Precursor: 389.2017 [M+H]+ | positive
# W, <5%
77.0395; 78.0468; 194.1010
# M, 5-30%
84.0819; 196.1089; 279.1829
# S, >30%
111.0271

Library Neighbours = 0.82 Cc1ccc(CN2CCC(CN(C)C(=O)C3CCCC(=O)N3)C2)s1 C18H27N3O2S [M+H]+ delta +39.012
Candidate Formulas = C21H34Cl2O2 (+2.2 ppm), C20H28N4O2S (+2.9 ppm), C10H26F2N10O2S (+3.9 ppm), C19H27F3N2O3 (-7.6 ppm), C20H33FO2S2 (+9.8 ppm); 86 CHNOPSFCl formulas within 10 ppm
Formula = C20H28N4O2S
Precursor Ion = C20H29N4O2S+
Fragments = 279.1829 C14H23N4O2+, 196.1089 C9H14N3O2+, 111.0271 C6H7S+, 84.0819 C5H10N+
Rdbe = 9
Groups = alcohol; tertiary amine; piperidine; thiophene
Smiles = Cc1ccc(CN2CCCC(n3ncc(N4CCC(O)CC4)cc3=O)C2)s1
Instrument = Bruker timsTOF Pro 2
Collision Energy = 40 eV
Ccs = 199.3
